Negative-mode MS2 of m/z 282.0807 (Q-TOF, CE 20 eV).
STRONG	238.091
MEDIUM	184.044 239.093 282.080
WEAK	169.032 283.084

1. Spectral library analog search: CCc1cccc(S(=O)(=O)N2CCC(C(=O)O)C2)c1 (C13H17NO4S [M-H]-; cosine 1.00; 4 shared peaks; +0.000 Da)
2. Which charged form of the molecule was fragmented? [M-H]-
3. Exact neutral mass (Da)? 283.0878
4. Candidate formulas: C11H11F2N5O2 (-0.4 ppm), C13H17NO4S (+0.5 ppm), C10H19Cl2N3O2 (+9.0 ppm); 28 CHNOPSFCl formulas within 10 ppm
5. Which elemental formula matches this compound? C13H17NO4S
6. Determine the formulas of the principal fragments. 238.091 C12H16NO2S-; 184.044 C8H10NO2S-
7. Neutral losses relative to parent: CO2 (carbon dioxide) to 238.091
8. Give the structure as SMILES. Cc1ccc(S(=O)(=O)N2CCC(C(=O)O)C2)cc1C
